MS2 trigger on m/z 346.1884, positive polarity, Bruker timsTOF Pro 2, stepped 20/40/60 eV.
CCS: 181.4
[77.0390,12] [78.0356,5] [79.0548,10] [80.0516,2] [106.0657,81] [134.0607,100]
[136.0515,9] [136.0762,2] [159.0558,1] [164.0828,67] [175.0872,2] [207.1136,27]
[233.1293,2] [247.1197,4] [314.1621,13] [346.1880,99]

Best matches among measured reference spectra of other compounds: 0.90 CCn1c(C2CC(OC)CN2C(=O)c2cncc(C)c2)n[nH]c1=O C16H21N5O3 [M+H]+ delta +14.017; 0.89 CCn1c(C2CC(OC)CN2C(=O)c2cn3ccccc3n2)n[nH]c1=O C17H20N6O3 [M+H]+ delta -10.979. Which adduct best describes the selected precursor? [M+H]+. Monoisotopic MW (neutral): 345.1801. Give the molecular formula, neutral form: C17H23N5O3. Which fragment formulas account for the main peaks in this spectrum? 314.1621 C16H20N5O2+, 207.1136 C11H15N2O2+, 164.0828 C8H10N3O+, 136.0515 C6H6N3O+, 134.0607 C8H8NO+, 106.0657 C7H8N+, 78.0356 C5H4N+, 77.0390 C6H5+. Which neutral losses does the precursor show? CH4O (methanol) to 314.1621. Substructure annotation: amide, methoxy, pyridine, pyrrolidine. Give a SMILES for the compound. CCc1cncc(C(=O)N2CC(OC)CC2c2n[nH]c(=O)n2CC)c1. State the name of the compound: 4-ethyl-3-[(2S,4S)-1-(5-ethylpyridine-3-carbonyl)-4-methoxypyrrolidin-2-yl]-4,5-dihydro-1H-1,2,4-triazol-5-one.
